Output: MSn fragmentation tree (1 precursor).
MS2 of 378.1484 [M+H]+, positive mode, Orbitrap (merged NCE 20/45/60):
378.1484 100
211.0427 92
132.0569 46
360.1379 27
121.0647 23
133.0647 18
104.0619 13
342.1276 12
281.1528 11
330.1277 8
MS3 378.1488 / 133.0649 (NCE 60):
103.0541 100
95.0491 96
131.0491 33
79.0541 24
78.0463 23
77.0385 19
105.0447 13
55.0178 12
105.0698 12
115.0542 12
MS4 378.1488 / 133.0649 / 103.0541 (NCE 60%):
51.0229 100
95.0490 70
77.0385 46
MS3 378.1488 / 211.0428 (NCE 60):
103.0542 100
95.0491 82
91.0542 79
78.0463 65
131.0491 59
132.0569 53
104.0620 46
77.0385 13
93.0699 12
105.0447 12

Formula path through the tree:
C18H24N3O4S+, minus C9H15N3O3S gives C9H9O+, minus CH2O gives C8H7+
C18H24N3O4S+, minus C8H13N3O gives C10H11O3S+
Question: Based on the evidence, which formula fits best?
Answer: C18H23N3O4S
Question: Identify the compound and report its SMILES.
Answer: CCc1ccc(S(C)(=O)=O)cc1C(=O)Nc1cc(C2CCOCC2)[nH]n1
